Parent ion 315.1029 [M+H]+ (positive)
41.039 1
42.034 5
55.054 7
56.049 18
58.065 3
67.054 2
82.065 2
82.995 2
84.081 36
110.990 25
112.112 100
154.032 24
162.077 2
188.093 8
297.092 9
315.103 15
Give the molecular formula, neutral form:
C15H20Cl2N2O
Which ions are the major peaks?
112.112 C7H14N+, 84.081 C5H10N+, 56.049 C3H6N+
Predicted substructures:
amide; tertiary amine; benzene ring; pyrrolidine; aryl chloride
What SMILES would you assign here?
c1(Cl)cccc(Cl)c1CC(=O)NCC1CCCN1CC
Instrument:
Orbitrap ID-X, MSn scans merged into one pseudo-MS2
Energy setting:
merged NCE 20/30/40/60
